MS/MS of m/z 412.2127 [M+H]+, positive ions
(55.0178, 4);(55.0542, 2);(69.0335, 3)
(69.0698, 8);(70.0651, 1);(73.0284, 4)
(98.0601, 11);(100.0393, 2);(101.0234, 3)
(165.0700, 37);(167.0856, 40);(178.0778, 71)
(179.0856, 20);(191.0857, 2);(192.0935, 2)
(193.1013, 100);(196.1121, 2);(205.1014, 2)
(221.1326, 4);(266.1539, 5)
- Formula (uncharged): C24H29NO5
- Compound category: Biphenyls and derivatives
- Compound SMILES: c1(-c2ccc(CC(CC(C)C(=O)OCC)NC(=O)CCC(=O)O)cc2)ccccc1
- Identified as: Sacubitril
- Instrument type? Orbitrap ID-X
- Which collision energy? NCE 60%
